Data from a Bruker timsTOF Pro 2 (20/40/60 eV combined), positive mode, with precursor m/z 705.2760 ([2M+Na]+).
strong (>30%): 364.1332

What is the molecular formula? C20H20FNO3.
